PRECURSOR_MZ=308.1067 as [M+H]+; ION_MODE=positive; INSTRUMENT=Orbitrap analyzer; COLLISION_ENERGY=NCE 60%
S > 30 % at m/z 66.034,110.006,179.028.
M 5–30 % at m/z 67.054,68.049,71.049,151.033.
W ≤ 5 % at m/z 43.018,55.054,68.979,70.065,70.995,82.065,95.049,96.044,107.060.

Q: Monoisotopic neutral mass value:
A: 307.0991
Q: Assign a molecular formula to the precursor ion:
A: C14H18N3O3S+
Q: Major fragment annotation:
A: 179.028 C8H7N2OS+; 151.033 C7H7N2S+; 96.044 C5H6NO+; 71.049 C4H7O+; 68.049 C4H6N+; 67.054 C5H7+; 66.034 C4H4N+
Q: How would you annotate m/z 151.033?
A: C7H7N2S+
Q: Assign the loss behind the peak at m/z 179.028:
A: C6H11NO2
Q: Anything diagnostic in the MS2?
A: 70.065 = pyrrolinium (proline/pyrrolidine immonium)
Q: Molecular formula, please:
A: C14H17N3O3S
Q: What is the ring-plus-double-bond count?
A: 8
Q: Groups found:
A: carboxylic acid; amide; pyrrolidine; thiophene; pyrazole
Q: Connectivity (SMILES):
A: c1(C(=O)N2CCC(CC(=O)O)C2)cc2c(C)nn(C)c2s1
